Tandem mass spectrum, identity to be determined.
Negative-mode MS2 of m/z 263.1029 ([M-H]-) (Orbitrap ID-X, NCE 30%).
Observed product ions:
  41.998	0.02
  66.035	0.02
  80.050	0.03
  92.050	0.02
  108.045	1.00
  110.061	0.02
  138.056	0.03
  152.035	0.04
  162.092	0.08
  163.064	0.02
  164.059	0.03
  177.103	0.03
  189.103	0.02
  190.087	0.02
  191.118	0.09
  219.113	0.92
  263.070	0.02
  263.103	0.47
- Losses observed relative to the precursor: CO2 (carbon dioxide) to 219.113
- Provide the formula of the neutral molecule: C13H16N2O4
- Proposed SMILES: Cn1ccc(C(=O)N2CCC(C(=O)O)CC2)cc1=O
